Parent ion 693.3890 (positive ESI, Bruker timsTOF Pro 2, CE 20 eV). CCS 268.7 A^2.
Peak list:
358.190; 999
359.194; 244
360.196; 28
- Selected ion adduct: [2M+Na]+
- Formula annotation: C18H26FN3O2
- Deduce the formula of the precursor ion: C36H52F2N6NaO4+
- Assigned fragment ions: 358.190 C18H26FN3NaO2+
